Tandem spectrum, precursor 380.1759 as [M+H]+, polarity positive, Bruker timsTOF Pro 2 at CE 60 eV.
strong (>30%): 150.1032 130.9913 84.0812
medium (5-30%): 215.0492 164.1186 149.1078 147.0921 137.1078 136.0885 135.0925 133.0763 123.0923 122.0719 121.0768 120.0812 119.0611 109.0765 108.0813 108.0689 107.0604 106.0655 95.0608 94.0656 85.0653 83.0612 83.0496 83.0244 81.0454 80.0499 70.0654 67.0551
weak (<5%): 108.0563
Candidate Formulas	C9H27ClFN9O2S (+1.4 ppm), C15H19F2N9O (+1.5 ppm), C17H25N5O3S (+2.1 ppm); 76 CHNOPSFCl formulas within 10 ppm
Formula	C17H25N5O3S
Precursor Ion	C17H26N5O3S+
Fragments	150.1032 C8H12N3+; 136.0885 C7H10N3+; 133.0763 C8H9N2+; 130.9913 C3H3N2O2S+; 121.0768 C7H9N2+; 109.0765 C6H9N2+; 95.0608 C5H7N2+; 84.0812 C5H10N+
Rdbe	8
Smiles	Cn1cc(C2CCCCN2S(=O)(=O)c2cnn(C3CCOCC3)c2)cn1
